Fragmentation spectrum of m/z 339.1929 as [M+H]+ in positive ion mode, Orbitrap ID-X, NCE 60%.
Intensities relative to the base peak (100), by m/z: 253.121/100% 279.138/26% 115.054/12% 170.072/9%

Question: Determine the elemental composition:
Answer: C18H22N6O
Question: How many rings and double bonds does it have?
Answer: 11
Question: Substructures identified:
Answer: methoxy; benzene ring; piperidine; pyrazole
Question: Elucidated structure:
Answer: COC1CCN(c2nnc(-c3cc(-c4ccccc4)n[nH]3)n2C)CC1
Question: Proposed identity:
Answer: 4-methoxy-1-[4-methyl-5-(3-phenyl-1H-pyrazol-5-yl)-4H-1,2,4-triazol-3-yl]piperidine
